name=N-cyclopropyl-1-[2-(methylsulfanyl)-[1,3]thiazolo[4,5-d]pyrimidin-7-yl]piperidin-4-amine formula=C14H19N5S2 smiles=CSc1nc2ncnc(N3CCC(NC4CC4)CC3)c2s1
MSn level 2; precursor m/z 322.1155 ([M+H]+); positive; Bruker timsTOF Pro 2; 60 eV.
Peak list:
**High (above 30% of base peak)** 211.0112 [C7H7N4S2+], 196.9917, 194.9799 [C6H3N4S2+]
**Mid (5-30%)** 251.0425 [C10H11N4S2+], 183.9992 [C6H6N3S2+], 168.9765 [C5H3N3S2+]
CCS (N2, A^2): 175.0
